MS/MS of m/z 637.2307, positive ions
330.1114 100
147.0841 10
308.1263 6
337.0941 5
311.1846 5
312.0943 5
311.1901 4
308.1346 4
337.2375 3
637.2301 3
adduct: [2M+Na]+
formula: C16H18FNO4
fragments: 330.1114 C16H18FNNaO4+
smiles: O=C(C1CCc2cc(F)ccc21)N1CCC(O)(C(=O)O)CC1
instrument: Bruker timsTOF Pro 2
collision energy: stepped 20/40/60 eV
ccs: 244.5
